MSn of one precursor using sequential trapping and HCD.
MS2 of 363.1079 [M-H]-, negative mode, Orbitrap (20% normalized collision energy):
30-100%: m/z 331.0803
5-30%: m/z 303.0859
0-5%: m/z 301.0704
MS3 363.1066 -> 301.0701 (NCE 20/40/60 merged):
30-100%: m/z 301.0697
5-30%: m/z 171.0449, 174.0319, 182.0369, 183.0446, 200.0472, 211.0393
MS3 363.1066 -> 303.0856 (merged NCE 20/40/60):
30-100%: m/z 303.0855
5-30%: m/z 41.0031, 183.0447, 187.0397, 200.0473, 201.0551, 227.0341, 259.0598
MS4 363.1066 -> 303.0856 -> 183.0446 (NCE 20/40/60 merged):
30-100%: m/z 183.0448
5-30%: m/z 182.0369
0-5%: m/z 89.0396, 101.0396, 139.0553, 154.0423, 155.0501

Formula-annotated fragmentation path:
C18H19O8- -(C2H6O2)-> C16H13O6-
C18H19O8- -(C2H4O2)-> C16H15O6- -(C4H8O4)-> C12H7O2-
- Suggest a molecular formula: C18H20O8
- Structure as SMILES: COC(=O)CC1CC2(C(=O)c3c(O)cccc3C2(O)C(=O)OC)C(C)O1
